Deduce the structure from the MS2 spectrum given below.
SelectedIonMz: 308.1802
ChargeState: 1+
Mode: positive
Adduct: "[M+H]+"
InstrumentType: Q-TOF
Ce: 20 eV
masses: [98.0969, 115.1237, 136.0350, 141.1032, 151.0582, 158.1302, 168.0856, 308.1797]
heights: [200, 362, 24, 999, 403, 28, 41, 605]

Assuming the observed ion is [M+H]+, M is 308.1802 - 1.0073 = 307.1729 Da.
10 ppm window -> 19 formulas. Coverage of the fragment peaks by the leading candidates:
C16H25N3OS +3.5 ppm, 100%
C13H23F2N3O3 +7.1 ppm, 100%
C9H22FN9S +8.6 ppm, 99%
Explained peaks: C16H25N3OS ties C13H23F2N3O3. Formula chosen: C16H25N3OS (+3.5 ppm, RDBE 6).
How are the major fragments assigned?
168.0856 C9H14NS+, loss of C7H12N2O
151.0582 C9H11S+, loss of C7H15N3O
141.1032 C7H13N2O+, loss of C9H13NS
115.1237 C6H15N2+, loss of C10H11NOS
98.0969 C6H12N+, loss of C10H14N2OS
These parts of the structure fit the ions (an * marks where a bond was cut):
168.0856 *NC(C)c1ccccc1SC
151.0582 *C(C)c1ccccc1SC
141.1032 *C(=O)NC1CCN(C)CC1
115.1237 *NC1CCN(C)CC1
Structure: CSc1ccccc1C(C)NC(=O)NC1CCN(C)CC1 (C16H25N3OS).
This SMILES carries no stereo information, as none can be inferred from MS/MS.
